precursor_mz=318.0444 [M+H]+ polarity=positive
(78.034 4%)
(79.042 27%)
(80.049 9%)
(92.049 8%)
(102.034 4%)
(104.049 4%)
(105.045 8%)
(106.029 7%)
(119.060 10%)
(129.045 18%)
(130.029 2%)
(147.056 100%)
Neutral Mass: 317.0367
Candidate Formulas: C15H9ClFN3O2 (+1.2 ppm), C14H9FN3O3P (+1.8 ppm), C11H2F3N9 (-4.4 ppm); 66 CHNOPSFCl formulas within 10 ppm
Formula: C15H9ClFN3O2
Fragments: 147.056 C8H7N2O+, 129.045 C8H5N2+, 79.042 C5H5N+
Smiles: O=C(Nc1ccc(F)c(Cl)c1)c1cc(-c2cccnc2)on1
Instrument: Bruker timsTOF Pro 2
Collision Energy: 40 eV
Ccs: 183.8
